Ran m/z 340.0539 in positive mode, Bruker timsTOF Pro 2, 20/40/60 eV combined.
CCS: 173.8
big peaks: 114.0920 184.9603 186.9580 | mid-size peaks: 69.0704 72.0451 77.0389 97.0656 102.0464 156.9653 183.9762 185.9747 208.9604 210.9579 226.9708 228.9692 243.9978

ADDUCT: [M+H]+
FORMULA: C15H18BrNO3
SMILES: CC1CC(C(=O)NC(CC(=O)O)c2ccc(Br)cc2)C1
